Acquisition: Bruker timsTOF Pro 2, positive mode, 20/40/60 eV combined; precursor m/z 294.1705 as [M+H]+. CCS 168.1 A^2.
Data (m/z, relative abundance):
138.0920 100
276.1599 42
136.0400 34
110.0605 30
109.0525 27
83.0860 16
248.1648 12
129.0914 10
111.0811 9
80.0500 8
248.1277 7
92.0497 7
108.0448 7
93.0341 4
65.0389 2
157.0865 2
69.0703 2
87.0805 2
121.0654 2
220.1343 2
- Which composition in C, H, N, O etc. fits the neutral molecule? C16H23NO4
- Suggested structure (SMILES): c1cccc(NC(=O)CC(CC)(CC)C(=O)O)c1OCC
- Compound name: 3-[(2-ethoxyphenyl)carbamoyl]-2,2-diethylpropanoic acid
